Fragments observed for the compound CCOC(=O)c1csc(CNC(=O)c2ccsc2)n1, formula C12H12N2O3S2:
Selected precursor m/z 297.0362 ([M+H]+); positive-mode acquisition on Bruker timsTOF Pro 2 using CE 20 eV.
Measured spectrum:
+++, above 30% of base peak: 110.9902, 250.9950 | ++, 5-30%: 112.9865, 170.0274, 297.0365 | +, below 5%: 172.0228, 222.9999, 269.0055, 279.0253
Ion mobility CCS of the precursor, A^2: 165.3
